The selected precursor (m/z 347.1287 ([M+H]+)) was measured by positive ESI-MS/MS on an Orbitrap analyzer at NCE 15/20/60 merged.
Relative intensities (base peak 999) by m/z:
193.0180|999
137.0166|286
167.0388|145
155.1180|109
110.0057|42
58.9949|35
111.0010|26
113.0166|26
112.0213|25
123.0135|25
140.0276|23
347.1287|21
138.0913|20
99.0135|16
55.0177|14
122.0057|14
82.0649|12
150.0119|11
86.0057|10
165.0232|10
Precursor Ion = C15H19N6O2S+
Fragments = 193.0180 C7H5N4OS+, 167.0388 C6H7N4S+, 155.1180 C8H15N2O+
Formula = C15H18N6O2S
Rdbe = 10
Groups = lactam; urea; pyrazole; thiazole
Smiles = O=C1CCC(NC(=O)Nc2cn[nH]c2-c2nccs2)C2(CCC2)N1
